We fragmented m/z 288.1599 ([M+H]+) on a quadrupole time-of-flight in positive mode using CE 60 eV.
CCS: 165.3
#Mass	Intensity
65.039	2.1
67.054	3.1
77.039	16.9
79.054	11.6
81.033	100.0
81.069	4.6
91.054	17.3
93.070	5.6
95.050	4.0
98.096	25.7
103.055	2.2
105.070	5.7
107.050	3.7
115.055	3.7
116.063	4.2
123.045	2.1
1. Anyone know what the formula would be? C17H21NO3
2. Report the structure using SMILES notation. CC1CCN(C(=O)CCc2ccco2)C(c2ccco2)C1
3. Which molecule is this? 3-(furan-2-yl)-1-[2-(furan-2-yl)-4-methylpiperidin-1-yl]propan-1-one
